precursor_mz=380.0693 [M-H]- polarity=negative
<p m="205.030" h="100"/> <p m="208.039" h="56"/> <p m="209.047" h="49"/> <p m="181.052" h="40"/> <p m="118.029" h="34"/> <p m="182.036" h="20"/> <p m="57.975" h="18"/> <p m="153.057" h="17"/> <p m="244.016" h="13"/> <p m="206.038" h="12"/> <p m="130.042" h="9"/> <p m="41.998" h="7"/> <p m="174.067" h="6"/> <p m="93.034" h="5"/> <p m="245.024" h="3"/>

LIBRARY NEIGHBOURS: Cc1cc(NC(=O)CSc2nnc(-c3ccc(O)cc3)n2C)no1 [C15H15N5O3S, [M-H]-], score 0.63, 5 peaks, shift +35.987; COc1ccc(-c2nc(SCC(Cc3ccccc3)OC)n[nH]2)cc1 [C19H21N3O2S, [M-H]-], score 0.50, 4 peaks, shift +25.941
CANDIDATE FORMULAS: C21H16ClNO4 (-0.5 ppm), C12H22Cl2FNO7 (+2.2 ppm), C10H18ClF2N3O8 (+4.0 ppm); 77 CHNOPSFCl formulas within 5 ppm
FORMULA: C21H16ClNO4
PRECURSOR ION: C21H15ClNO4-
SMILES: O=C(Nc1ccc(Cl)c(C(=O)O)c1)c1ccc(OCc2ccccc2)cc1
INSTRUMENT: Orbitrap ID-X
COLLISION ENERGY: NCE 60%
